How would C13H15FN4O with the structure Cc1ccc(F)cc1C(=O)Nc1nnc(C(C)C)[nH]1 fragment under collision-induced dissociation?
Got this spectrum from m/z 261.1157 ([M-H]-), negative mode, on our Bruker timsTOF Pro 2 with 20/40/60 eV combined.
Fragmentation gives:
109.047 39 C7H6F-
135.031 440 C5H3N4O-
136.039 255 C5H4N4O-
151.063 830 C6H7N4O-
177.047 33
261.116 999 C13H14FN4O-
